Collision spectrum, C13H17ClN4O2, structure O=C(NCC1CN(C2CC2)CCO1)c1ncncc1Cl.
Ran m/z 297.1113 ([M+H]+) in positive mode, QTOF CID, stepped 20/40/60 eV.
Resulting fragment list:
297.112:999 183.113:140 140.986:59 140.108:415 138.092:50 126.092:35 114.092:120 112.991:188 112.113:35 98.061:34 96.081:48 94.066:43 85.980:98 84.081:43 79.055:39 77.039:31
